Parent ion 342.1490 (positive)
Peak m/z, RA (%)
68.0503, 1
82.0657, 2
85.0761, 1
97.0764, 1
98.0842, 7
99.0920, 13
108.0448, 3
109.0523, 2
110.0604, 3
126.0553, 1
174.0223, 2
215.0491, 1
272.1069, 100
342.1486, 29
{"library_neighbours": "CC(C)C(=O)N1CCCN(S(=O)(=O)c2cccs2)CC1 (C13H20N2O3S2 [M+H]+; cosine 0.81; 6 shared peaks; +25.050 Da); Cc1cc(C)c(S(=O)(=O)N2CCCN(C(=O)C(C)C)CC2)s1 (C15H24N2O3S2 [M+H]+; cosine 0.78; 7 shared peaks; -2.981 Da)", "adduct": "[M+H]+", "neutral_mass": "341.1409", "formula": "C15H23N3O4S", "smiles": "C1CCN(C(=O)C(C)C)CCN1S(=O)(=O)c1cncc(OC)c1", "instrument": "Bruker timsTOF Pro 2", "collision_energy": "stepped 20/40/60 eV", "ccs": "174.4"}
